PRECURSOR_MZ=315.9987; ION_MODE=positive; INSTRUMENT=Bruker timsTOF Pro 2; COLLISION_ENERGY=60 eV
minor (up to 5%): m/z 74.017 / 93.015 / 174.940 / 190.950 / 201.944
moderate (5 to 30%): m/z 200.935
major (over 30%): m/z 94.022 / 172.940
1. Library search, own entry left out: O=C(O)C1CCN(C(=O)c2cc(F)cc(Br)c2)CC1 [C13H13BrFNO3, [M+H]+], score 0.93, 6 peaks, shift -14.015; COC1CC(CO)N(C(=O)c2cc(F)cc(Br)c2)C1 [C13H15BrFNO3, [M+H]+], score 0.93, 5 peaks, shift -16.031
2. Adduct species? [M+H]+
3. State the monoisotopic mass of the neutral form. 314.9906
4. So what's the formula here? C12H11BrFNO3
5. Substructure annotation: carboxylic acid; amide; benzene ring; pyrrolidine; aryl fluoride; aryl bromide
6. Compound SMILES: C1(C(=O)O)CCCN1C(=O)c1cc(F)cc(Br)c1
